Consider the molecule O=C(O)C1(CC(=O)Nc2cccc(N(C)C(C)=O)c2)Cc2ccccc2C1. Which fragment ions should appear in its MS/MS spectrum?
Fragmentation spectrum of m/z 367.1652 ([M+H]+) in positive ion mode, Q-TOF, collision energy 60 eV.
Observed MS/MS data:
79.055	0.070;
91.055	0.097;
106.066	0.278;
108.069	0.127;
123.093	0.302;
127.055	0.165;
128.063	0.469;
129.071	1.000;
131.086	0.094;
148.076	0.069;
149.072	0.261
Ion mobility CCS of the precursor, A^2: 196.6
